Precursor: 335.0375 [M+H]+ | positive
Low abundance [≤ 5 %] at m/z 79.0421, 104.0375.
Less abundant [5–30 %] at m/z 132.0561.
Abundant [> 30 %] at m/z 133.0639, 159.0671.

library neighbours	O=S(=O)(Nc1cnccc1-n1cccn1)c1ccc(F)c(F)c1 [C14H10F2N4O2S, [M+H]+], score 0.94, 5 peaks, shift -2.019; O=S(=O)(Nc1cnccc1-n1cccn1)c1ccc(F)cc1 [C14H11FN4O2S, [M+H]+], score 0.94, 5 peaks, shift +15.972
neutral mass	334.0291
formula	C14H11ClN4O2S
rdbe	11
smiles	O=S(=O)(Nc1cnccc1-n1cccn1)c1cccc(Cl)c1
instrument	Bruker timsTOF Pro 2
collision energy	40 eV
ccs	172.5
